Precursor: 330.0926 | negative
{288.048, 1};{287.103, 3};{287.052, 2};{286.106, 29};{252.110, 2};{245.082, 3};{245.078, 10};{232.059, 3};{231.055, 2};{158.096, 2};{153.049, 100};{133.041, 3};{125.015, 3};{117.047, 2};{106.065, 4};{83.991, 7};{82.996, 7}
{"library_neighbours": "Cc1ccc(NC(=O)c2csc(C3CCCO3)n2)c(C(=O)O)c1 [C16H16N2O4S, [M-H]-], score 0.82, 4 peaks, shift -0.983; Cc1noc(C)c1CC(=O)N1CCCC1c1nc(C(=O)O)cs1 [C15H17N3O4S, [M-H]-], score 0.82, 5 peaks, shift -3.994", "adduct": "[M-H]-", "candidate_formulas": "C10H23Cl2N5OS (-0.5 ppm), C16H17N3O3S (+2.5 ppm), C19H13F4N (+4.4 ppm); 68 CHNOPSFCl formulas within 10 ppm", "formula": "C16H17N3O3S", "fragments": "153.049 C7H9N2S-, 106.065 C7H8N-, 83.991 C3H2NS-", "smiles": "Cc1cnc(C(=O)N2CCCC2c2nc(C(=O)O)cs2)c(C)c1", "name": "2-[1-(3,5-dimethylpyridine-2-carbonyl)pyrrolidin-2-yl]-1,3-thiazole-4-carboxylic acid", "instrument": "Bruker timsTOF Pro 2", "collision_energy": "40 eV", "ccs": "175.5"}
